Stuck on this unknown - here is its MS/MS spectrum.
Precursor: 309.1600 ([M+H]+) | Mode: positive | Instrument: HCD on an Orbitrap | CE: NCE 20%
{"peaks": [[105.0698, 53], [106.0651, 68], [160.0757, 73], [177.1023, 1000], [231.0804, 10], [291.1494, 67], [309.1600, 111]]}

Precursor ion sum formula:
C19H21N2O2+
Q: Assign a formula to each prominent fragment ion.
291.1494 C19H19N2O+; 177.1023 C10H13N2O+; 160.0757 C10H10NO+; 106.0651 C7H8N+; 105.0698 C8H9+
Identify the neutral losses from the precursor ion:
H2O (water) to 291.1494
Assigned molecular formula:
C19H20N2O2
Hydrogen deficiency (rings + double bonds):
11
functional_groups:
amide, lactam, benzene ring
SMILES:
Cc1ccccc1CC(=O)NC1CCN(c2ccccc2)C1=O
